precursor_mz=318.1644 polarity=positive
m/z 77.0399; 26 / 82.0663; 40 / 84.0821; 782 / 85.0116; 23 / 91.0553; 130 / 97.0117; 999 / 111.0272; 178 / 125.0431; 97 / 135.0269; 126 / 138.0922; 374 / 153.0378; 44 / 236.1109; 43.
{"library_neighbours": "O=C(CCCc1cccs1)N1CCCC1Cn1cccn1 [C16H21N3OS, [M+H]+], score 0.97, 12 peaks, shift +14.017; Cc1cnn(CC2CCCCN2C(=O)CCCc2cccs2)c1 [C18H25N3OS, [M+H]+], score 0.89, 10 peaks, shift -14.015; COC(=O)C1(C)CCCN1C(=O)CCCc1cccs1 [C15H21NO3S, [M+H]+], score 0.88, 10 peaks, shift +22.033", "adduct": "[M+H]+", "neutral_mass": "317.1562", "candidate_formulas": "C16H28ClNOS (-2.8 ppm), C17H23N3OS (+3.0 ppm), C9H19F4N7O (-5.0 ppm), C11H26Cl2FN5 (+6.9 ppm), C11H23ClF3N5 (-7.2 ppm); 32 CHNOPSFCl formulas within 10 ppm", "formula": "C17H23N3OS", "rdbe": "8", "name": "1-{2-[(4-methyl-1H-pyrazol-1-yl)methyl]pyrrolidin-1-yl}-4-(thiophen-2-yl)butan-1-one", "smiles": "Cc1cnn(CC2CCCN2C(=O)CCCc2cccs2)c1", "instrument": "Bruker timsTOF Pro 2", "collision_energy": "60 eV", "ccs": "172.0"}
